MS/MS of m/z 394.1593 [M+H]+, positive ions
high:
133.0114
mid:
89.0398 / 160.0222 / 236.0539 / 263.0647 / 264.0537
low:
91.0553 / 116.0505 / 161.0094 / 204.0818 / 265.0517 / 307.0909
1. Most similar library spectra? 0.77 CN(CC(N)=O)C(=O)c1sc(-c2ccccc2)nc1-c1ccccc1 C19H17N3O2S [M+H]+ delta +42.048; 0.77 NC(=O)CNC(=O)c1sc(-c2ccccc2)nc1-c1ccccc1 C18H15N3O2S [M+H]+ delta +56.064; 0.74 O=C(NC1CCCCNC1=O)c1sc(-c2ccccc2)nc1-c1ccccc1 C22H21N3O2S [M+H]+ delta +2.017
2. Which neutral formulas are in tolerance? C22H23N3O2S (+2.4 ppm), C13H26F3N3O5S (-6.4 ppm), C15H25F5NO3P (+7.1 ppm), C21H22F3NO3 (-8.0 ppm), C14H22F3N7OS (-9.8 ppm); 117 CHNOPSFCl formulas within 10 ppm
3. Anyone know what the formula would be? C22H23N3O2S
4. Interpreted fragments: 263.0647 C16H11N2S+, 236.0539 C15H10NS+, 160.0222 C9H6NS+
5. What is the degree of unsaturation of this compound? 13
6. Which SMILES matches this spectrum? O=C(NCCN1CCOCC1)c1sc(-c2ccccc2)nc1-c1ccccc1
7. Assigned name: N-[2-(morpholin-4-yl)ethyl]-2,4-diphenyl-1,3-thiazole-5-carboxamide
8. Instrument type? Bruker timsTOF Pro 2
9. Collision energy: 60 eV
10. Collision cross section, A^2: 201.6
